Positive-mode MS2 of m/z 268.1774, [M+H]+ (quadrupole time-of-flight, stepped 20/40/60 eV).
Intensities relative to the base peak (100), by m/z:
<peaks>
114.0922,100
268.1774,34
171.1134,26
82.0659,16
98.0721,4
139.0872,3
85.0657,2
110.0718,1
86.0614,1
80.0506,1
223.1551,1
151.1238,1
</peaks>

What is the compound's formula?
C12H21N5O2
What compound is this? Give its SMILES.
CCn1nncc1CN1CCCC1(COC)C(N)=O
